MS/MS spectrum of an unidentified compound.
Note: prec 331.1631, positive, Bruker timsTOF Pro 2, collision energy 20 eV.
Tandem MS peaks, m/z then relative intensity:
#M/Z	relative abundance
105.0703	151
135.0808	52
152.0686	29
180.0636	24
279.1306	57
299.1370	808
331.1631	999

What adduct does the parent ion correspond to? [M+H]+
Monoisotopic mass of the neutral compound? 330.1555
Molecular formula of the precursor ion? C16H22F3N2O2+
Which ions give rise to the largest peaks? 299.1370 C15H18F3N2O+; 279.1306 C15H17F2N2O+; 135.0808 C9H11O+; 105.0703 C8H9+
m/z 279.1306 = C15H17F2N2O+
Which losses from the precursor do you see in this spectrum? CH4O (methanol) to 299.1370
Molecular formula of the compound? C16H21F3N2O2
What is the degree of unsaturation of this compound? 6
Which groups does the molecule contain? amide, methoxy, tertiary amine, benzene ring, pyrrolidine, trifluoromethyl
Annotation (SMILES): COCc1cccc(CNC(=O)C2CN(C)CC2C(F)(F)F)c1
